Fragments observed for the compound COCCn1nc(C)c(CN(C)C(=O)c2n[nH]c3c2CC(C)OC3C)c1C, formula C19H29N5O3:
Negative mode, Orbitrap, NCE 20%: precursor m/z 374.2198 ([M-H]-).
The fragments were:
164.0828 (54), 208.1092 (499), 330.1941 (85), 374.2206 (999)
